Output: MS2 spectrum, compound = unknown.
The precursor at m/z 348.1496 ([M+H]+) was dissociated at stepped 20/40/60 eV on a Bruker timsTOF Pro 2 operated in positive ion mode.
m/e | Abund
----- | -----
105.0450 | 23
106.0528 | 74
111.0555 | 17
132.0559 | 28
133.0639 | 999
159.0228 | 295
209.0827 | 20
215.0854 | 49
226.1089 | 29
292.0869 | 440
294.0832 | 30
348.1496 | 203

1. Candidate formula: C16H21N5O2S
2. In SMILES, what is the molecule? Cc1nn(C(C)(C)C)c(C)c1S(=O)(=O)Nc1cccc2[nH]cnc12
